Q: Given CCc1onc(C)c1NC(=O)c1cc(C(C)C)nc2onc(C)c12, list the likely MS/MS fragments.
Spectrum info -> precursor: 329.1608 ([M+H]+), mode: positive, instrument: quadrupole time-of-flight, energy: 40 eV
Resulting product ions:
148.1002 40 C9H12N2+
176.0951 84 C10H12N2O+
189.0662 48 C10H9N2O2+
191.0816 40 C10H11N2O2+
202.0611 34 C10H8N3O2+
204.0824 45
205.0897 63
216.0778 42 C11H10N3O2+
217.0860 50
218.0950 40
220.1087 42 C11H14N3O2+
230.0917 44
232.1087 29
244.1085 60
245.1156 55
254.0923 61
255.1002 40
257.1044 36 C13H13N4O2+
272.1032 100
Collision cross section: 173.4
